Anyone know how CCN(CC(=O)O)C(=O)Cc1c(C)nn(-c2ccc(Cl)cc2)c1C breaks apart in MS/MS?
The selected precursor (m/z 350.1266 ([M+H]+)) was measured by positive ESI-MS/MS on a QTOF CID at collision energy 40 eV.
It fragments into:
<pre>
143.0741 -> I=2
178.0429 -> I=9
219.0689 -> I=100 = C12H12ClN2+
247.0640 -> I=6 = C13H12ClN2O+
265.0744 -> I=36
350.1275 -> I=3 = C17H21ClN3O3+
</pre>
Collision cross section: 185.8
